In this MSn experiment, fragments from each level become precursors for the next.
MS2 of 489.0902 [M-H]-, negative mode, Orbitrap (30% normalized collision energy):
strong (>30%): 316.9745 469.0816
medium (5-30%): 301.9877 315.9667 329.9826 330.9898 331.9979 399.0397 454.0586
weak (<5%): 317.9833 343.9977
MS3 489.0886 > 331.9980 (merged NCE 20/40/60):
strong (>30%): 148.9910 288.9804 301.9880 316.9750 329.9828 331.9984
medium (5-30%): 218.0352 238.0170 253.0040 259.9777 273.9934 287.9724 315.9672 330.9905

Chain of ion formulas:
C23H20Cl2FN4O3- -(C8H12FNO)-> C15H8Cl2N3O2-
{"formula": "C23H21Cl2FN4O3", "class": "Benzodiazines", "name": "Poziotinib", "smiles": "C=CC(=O)N1CCC(Oc2cc3c(Nc4ccc(Cl)c(Cl)c4F)ncnc3cc2OC)CC1"}
